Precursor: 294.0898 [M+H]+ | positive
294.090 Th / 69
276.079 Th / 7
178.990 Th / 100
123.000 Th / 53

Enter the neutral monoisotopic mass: 293.0819
Determine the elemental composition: C15H16ClNO3
Determine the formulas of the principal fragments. 276.079 C15H15ClNO2+; 178.990 C9H4ClO2+; 123.000 C7H4Cl+
Which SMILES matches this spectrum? CC1(C)CN(C(=O)c2oc3ccccc3c2Cl)CC1O
Instrument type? Bruker timsTOF Pro 2
Energy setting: stepped 20/40/60 eV
CCS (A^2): 164.0
